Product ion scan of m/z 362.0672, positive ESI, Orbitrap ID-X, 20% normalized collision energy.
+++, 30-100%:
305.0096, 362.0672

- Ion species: [M+H]+
- State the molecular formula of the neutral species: C15H12ClF4N3O
- Functional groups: amide, benzene ring, imidazole, trifluoromethyl, aryl fluoride, aryl chloride
- Which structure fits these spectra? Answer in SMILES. Cn1cc(C(F)(F)F)nc1-c1cc(C(=O)NC2CC2)c(Cl)cc1F
